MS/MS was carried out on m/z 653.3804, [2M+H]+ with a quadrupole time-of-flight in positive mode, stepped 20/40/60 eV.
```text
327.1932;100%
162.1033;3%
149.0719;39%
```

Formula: C17H22N6O
Fragments: 327.1932 C17H23N6O+, 149.0719 C8H9N2O+
Smiles: C1CCc2c(C(=O)NCc3nnc(C4CC4)n3C3CC3)cnn2C1
